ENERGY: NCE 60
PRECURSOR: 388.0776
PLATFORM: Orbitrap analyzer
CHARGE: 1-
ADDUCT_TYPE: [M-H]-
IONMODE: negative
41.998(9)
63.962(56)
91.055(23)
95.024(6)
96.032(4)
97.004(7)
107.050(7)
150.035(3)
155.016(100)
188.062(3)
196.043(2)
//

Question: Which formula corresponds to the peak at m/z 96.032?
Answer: C4H4N2O-
Question: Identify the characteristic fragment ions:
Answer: 41.998 = cyanate
Question: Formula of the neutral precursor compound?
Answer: C18H16FN3O4S
Question: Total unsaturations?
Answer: 12
Question: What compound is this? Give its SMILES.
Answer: Fc1cccc(NC(=O)Cn2ccn(S(=O)(=O)c3ccc(C)cc3)c2=O)c1
